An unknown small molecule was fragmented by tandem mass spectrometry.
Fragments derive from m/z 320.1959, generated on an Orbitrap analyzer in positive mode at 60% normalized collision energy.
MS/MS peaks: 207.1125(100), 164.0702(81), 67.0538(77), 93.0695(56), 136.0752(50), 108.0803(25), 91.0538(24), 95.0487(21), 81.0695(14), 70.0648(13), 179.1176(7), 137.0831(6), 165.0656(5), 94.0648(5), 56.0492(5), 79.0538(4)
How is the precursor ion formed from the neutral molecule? [M+H]+
MONOISOTOPIC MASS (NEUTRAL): 319.1896
What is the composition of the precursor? C17H26N3O3+
Formula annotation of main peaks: 207.1125 C11H15N2O2+; 164.0702 C9H10NO2+; 67.0538 C5H7+
Calculated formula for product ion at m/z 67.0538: C5H7+
Proposed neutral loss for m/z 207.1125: C6H11NO
Formula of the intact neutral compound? C17H25N3O3
Degree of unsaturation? 7
Notes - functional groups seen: amide; lactam; pyridine; piperazine
Elucidated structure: CC(C)CC1C(=O)NCCN1C(=O)c1cc(C(C)C)[nH]c(=O)c1
